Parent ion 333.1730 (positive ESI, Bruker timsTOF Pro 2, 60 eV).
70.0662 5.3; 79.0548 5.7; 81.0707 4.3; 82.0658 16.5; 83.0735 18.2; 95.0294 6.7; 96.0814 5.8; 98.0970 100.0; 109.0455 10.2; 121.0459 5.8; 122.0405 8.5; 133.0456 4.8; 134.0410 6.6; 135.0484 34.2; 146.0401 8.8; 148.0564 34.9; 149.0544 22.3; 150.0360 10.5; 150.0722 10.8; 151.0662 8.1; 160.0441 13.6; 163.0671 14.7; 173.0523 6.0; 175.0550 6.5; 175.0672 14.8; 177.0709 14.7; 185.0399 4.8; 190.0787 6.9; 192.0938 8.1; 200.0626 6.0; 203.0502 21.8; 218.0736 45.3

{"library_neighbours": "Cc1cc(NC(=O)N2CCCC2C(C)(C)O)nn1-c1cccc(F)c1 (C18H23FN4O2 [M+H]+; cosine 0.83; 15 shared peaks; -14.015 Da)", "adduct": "[M+H]+", "neutral_mass": "332.1649", "candidate_formulas": "C8H23F2N8O2P (+2.3 ppm), C17H21FN4O2 (+2.6 ppm), C10H18F2N10O (+7.3 ppm), C14H25FN4O2S (-7.5 ppm), C22H21FN2 (-9.5 ppm); 41 CHNOPSFCl formulas within 10 ppm", "formula": "C17H21FN4O2", "fragments": "218.0736 C11H9FN3O+, 98.0970 C6H12N+, 83.0735 C5H9N+", "diagnostic_ions": "109.0455 = fluorobenzyl", "rdbe": "9", "groups": "alcohol, urea, benzene ring, pyrrolidine, pyrazole, aryl fluoride", "smiles": "CC(O)C1CCCN1C(=O)Nc1cc(-c2ccc(F)cc2)n(C)n1"}
